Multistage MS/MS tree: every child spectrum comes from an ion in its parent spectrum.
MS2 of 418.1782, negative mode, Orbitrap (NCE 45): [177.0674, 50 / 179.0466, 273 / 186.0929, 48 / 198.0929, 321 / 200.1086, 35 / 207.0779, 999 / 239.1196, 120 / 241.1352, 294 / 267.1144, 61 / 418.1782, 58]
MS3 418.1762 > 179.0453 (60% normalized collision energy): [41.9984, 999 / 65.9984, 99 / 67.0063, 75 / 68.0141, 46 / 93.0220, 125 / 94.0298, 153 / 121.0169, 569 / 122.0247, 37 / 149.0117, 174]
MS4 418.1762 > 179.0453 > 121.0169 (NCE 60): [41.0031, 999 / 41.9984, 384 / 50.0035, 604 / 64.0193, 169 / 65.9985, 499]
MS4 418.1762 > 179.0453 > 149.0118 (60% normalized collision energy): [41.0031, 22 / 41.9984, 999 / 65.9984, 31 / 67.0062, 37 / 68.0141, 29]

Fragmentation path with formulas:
C24H24N3O4- -(C16H17NO)-> C8H7N2O3- -(C2H4NO)-> C6H3NO2-
C24H24N3O4- -(C16H17NO)-> C8H7N2O3- -(CH4N)-> C7H3NO3-
{"adduct": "[M-H]-", "formula": "C24H25N3O4", "smiles": "Cc1cc(C)c2[nH]c3c(c(=O)c2c1)CN(CC(=O)Nc1ccc2c(c1)OCCO2)CC3"}
